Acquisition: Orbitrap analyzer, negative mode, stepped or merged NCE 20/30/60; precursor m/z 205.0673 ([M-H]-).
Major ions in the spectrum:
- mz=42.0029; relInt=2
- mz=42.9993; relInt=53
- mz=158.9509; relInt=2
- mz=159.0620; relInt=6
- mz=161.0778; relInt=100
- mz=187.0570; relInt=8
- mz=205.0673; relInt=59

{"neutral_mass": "206.0750", "precursor_ion": "C10H10BO4-", "fragments": "187.0570 C10H8BO3-; 161.0778 C9H10BO2-; 42.9993 BO2-", "neutral_losses": "H2O (water) to 187.0570, CO2 (carbon dioxide) to 161.0778", "formula": "C10H11BO4", "rdbe": "6", "groups": "carboxylic acid; benzene ring", "smiles": "O=C(O)CCc1cccc2c1B(O)OC2"}
